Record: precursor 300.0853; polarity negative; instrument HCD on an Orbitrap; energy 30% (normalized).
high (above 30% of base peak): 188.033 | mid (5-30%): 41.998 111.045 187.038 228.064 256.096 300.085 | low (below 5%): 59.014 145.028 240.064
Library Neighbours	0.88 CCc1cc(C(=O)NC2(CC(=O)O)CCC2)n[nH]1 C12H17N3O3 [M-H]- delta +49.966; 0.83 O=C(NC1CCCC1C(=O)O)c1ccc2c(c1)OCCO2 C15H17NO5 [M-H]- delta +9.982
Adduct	[M-H]-
Formula	C14H14F3NO3
Fragments	256.096 C13H13F3NO-, 240.064 C12H9F3NO-, 228.064 C11H9F3NO-, 188.033 C8H5F3NO-, 145.028 C7H4F3-, 111.045 C6H7O2-, 59.014 C2H3O2-, 41.998 CNO-
Groups	carboxylic acid, amide, benzene ring, trifluoromethyl
Smiles	O=C(O)CC1(NC(=O)c2cccc(C(F)(F)F)c2)CCC1
